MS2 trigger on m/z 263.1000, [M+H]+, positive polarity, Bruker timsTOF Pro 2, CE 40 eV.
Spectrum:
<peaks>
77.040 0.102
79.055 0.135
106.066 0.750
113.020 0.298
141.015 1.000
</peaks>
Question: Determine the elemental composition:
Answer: C14H12F2N2O
Question: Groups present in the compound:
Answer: amide, benzene ring, pyridine, aryl fluoride
Question: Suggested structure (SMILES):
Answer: Cc1cccnc1CNC(=O)c1cc(F)ccc1F
